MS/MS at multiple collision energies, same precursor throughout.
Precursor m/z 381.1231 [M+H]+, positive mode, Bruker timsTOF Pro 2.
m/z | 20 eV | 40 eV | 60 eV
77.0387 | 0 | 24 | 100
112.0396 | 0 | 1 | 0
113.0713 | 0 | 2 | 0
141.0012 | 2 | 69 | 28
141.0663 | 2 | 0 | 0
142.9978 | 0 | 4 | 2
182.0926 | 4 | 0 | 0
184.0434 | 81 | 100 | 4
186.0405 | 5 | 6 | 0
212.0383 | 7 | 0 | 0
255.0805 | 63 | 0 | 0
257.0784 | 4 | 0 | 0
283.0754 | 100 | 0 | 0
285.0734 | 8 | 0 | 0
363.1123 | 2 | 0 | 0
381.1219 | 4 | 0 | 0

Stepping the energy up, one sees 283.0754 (C12H15N2O4S+) lose its lead to 77.0387 (C6H5+).
FRAGMENTS: 283.0754 C12H15N2O4S+, 255.0805 C11H15N2O3S+, 184.0434 C8H10NO2S+, 141.0012 C6H5O2S+, 77.0387 C6H5+
FORMULA: C16H20N4O5S
SMILES: Cc1cc(NC(=O)CN(C)C(=O)CN(C)S(=O)(=O)c2ccccc2)no1
